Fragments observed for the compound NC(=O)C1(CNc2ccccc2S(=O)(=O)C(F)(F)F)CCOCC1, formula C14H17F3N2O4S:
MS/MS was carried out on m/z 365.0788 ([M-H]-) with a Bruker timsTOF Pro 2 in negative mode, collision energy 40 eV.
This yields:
<pre>
98.0617 0.22 [C5H8NO-]
108.0458 0.05 [C6H6NO-]
110.0616 0.08 [C6H8NO-]
126.0564 0.32 [C6H8NO2-]
128.0719 1.00 [C6H10NO2-]
217.0565 0.03
224.0018 0.03
</pre>
Collision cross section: 170.5
